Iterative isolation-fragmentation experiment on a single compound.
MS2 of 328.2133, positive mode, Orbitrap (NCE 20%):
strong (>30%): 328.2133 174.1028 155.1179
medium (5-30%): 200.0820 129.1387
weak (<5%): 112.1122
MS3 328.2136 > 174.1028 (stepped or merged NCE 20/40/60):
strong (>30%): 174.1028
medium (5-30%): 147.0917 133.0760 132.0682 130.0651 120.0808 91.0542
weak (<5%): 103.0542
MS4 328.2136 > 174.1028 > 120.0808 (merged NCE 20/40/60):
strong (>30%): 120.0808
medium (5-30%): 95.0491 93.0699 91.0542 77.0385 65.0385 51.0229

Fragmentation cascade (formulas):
C18H26N5O+ -(C8H14N2O)-> C10H12N3+ -(C2H2N2)-> C8H10N+
adduct: [M+H]+
formula: C18H25N5O
smiles: CCN1CCC(NC(=O)Nc2ccnn2-c2ccccc2C)CC1
